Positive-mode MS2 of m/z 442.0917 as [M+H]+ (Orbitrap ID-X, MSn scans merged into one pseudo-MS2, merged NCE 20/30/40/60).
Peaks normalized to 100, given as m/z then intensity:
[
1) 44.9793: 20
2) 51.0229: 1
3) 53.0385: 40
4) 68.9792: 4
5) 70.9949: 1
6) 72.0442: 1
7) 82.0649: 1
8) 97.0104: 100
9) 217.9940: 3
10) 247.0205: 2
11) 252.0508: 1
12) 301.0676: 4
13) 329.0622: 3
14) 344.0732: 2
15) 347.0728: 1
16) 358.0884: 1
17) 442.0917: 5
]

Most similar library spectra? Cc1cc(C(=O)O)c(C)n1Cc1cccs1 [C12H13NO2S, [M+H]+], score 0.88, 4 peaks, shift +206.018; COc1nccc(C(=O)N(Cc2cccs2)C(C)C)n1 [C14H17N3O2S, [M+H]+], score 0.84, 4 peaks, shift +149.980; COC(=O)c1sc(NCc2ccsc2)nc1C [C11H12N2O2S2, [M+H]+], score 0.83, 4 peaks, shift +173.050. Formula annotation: C18H23N3O4S3. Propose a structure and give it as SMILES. CN(C)C(=O)c1csc(S(=O)(=O)N2CCC(C(=O)NCc3cccs3)CC2)c1. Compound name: 1-{[4-(DIMETHYLCARBAMOYL)THIOPHEN-2-YL]SULFONYL}-N-[(THIOPHEN-2-YL)METHYL]PIPERIDINE-4-CARBOXAMIDE.
